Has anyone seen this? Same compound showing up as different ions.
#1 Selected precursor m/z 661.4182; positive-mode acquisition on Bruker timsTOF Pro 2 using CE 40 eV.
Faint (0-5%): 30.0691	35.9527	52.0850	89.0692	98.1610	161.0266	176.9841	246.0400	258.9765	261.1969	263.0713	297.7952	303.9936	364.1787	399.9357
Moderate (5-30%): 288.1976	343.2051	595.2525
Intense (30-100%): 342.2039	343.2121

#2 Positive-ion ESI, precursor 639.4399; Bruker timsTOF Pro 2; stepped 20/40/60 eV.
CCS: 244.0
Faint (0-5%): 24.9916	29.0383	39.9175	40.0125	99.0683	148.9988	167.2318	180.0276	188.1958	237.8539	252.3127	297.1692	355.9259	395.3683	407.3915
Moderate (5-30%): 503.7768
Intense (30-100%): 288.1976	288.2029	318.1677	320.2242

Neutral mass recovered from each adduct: 319.2145 from 661.4182 as [2M+Na]+, 319.2163 from 639.4399 as [2M+H]+.
{"formula": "C19H29NO3", "fragments": "from the [2M+Na]+ precursor, 342.2039 C19H29NNaO3+, 288.1976 C18H26NO2+", "smiles": "COC(C)(C(=O)NCC1CCCOC1C(C)C)c1ccccc1"}
